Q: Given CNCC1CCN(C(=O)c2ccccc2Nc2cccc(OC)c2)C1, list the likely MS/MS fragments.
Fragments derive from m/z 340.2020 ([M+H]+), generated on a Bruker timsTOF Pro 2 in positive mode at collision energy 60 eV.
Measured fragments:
above 30% of base peak at m/z 183.068.
5-30% at m/z 154.066, 226.086.
below 5% at m/z 182.060, 211.063.
